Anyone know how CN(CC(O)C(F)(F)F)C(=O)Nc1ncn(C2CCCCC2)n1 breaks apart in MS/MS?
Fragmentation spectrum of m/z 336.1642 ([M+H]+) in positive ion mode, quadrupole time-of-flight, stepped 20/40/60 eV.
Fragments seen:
strong (>30%): 111.031 144.064 [C4H9F3NO+] 254.087 [C7H11F3N5O2+] 336.165 [C13H21F3N5O2+]
medium (5-30%): 126.053 [C4H7F3N+] 193.109
weak (<5%): 85.051 [C2H5N4+] 106.047 [C4H6F2N+] 170.043 [C5H7F3NO2+]
CCS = 177.5
